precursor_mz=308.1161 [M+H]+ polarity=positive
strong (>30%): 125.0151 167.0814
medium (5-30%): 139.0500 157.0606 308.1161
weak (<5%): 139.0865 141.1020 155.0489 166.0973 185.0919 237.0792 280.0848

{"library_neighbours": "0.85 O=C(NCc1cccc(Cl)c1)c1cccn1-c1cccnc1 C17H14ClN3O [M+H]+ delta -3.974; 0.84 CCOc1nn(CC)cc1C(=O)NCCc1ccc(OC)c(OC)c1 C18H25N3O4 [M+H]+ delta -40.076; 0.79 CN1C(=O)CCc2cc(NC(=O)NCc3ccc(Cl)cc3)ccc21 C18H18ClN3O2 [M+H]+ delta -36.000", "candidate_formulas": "C15H18ClN3O2 (+0.2 ppm), C8H18ClN9S (-2.0 ppm), C12H22Cl2F3N (+2.2 ppm), C13H14FN5O3 (+2.5 ppm), C13H17N5O2S (-4.8 ppm); 19 CHNOPSFCl formulas within 5 ppm", "formula": "C15H18ClN3O2", "precursor_ion": "C15H19ClN3O2+", "fragments": "280.0848 C13H15ClN3O2+; 167.0814 C8H11N2O2+; 139.0500 C6H7N2O2+; 125.0151 C7H6Cl+", "diagnostic_ions": "125.0151 = chlorobenzyl", "smiles": "CCOc1nn(CC)cc1C(=O)NCc1ccc(Cl)cc1", "instrument": "Orbitrap ID-X", "collision_energy": "NCE 30"}
